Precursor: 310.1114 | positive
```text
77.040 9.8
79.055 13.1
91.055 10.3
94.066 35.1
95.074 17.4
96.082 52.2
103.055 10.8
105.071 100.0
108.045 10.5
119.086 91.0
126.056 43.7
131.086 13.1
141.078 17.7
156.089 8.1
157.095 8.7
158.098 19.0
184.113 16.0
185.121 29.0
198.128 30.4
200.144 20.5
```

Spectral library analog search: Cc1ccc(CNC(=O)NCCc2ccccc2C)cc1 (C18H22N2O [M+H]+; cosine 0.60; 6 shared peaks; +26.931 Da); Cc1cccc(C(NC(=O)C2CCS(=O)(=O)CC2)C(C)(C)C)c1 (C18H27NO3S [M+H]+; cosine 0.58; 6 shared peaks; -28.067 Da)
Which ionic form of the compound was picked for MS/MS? [M+H]+
Monoisotopic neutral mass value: 309.1035
Which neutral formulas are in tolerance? C8H19N7O2S2 (-0.1 ppm), C15H19NO4S (+2.1 ppm), C13H21F2NOS2 (+2.8 ppm), C17H21Cl2N (-3.2 ppm), C10H17F2N5O2S (-9.6 ppm); 42 CHNOPSFCl formulas within 10 ppm
Formula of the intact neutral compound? C15H19NO4S
Formula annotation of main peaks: 141.078 C7H11NO2+, 126.056 C6H8NO2+, 105.071 C8H9+, 96.082 C6H10N+, 94.066 C6H8N+
Hydrogen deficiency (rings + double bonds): 7
Write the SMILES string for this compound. Cc1ccc(S(=O)(=O)N2CCCC3CC32C(=O)O)c(C)c1
Instrument: Bruker timsTOF Pro 2
Energy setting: 40 eV
CCS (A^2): 162.8
